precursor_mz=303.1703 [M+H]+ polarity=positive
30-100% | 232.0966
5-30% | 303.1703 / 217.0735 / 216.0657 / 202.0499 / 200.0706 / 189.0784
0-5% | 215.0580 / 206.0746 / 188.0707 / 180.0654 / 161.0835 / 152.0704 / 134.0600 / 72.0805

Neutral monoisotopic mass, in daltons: 302.1630. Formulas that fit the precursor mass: C17H22N2O3 (-0.1 ppm), C14H26ClF3O (+2.0 ppm), C13H26F3O2P (+2.6 ppm); 12 CHNOPSFCl formulas within 5 ppm. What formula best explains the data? C17H22N2O3. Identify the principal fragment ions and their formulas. 232.0966 C13H14NO3+, 217.0735 C12H11NO3+, 216.0657 C12H10NO3+. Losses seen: C4H9N (pyrrolidine) to 232.0966. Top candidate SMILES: COc1ccc(OC)c2c(=O)c(CN3CCCC3)c(C)[nH]c12. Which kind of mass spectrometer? Orbitrap ID-X. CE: NCE 15/20/30/60 merged.
